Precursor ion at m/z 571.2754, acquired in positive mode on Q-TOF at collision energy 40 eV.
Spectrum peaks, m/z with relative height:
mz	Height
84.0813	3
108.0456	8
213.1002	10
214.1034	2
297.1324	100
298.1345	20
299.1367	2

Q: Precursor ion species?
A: [2M+Na]+
Q: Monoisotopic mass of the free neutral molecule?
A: 274.1430
Q: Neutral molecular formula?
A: C14H18N4O2
Q: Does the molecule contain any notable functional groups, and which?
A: amide
Q: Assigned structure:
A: Cc1nc(C(C)(NC(=O)c2c[nH]cc2C)C2CC2)no1
